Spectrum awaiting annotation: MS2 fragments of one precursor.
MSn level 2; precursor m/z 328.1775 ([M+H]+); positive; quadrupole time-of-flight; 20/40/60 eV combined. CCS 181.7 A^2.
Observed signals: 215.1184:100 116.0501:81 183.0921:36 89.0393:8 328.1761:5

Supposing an [M+H]+ ion, M works out to 328.1775 - 1.0073 = 327.1702 Da.
Formula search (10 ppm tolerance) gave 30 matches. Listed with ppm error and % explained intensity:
C17H21N5O2 +2.1 ppm, 100%
C9H25N7O4S +4.1 ppm, 60%
C12H22ClN9 +4.8 ppm, 84%
C12H19F2N9 -8.9 ppm, 84%
C15H20F3N5 +9.6 ppm, 84%
Given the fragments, C17H21N5O2 is the most plausible formula (+2.1 ppm; RDBE 10).
With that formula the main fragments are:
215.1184 C13H15N2O+, loss of C4H7N3O
183.0921 C12H11N2+, loss of C5H11N3O2
116.0501 C8H6N+, loss of C9H16N4O2
89.0393 C7H5+, loss of C10H17N5O2
Pieces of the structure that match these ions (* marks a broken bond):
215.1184 *C1CC(OC)CN1Cc1cccc(C#N)c1
183.0921 *C1CC(*)N(Cc2cccc(C#N)c2)C1
116.0501 *Cc1cccc(C#N)c1
89.0393 *Cc1cccc(*)c1
Our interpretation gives 3-{[(2S,4S)-2-(4-ethyl-5-oxo-4,5-dihydro-1H-1,2,4-triazol-3-yl)-4-methoxypyrrolidin-1-yl]methyl}benzonitrile (C17H21N5O2): CCn1c(C2CC(OC)CN2Cc2cccc(C#N)c2)n[nH]c1=O
